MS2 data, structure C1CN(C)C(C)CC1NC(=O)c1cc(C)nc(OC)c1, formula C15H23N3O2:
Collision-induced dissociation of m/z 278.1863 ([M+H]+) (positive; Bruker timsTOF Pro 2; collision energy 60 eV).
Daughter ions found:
strong (>30%): 108.0449 [C6H6NO+] 112.1133 [C7H14N+] 122.0607 [C7H8NO+]
medium (5-30%): 84.0820 [C5H10N+] 92.0502 [C6H6N+] 110.0968 [C7H12N+] 135.0565 [C7H7N2O+] 150.0552 [C8H8NO2+]
